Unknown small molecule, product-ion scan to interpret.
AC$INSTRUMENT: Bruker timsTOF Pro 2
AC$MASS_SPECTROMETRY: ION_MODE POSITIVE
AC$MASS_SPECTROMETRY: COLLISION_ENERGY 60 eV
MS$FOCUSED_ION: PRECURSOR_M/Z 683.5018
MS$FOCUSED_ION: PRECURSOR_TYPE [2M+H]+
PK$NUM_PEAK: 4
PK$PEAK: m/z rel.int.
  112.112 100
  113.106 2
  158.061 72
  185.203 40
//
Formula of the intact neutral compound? C21H31N3O. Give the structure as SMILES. CC(C)CN(Cc1c[nH]c(=O)c2ccccc12)CC1CCN(C)CC1.
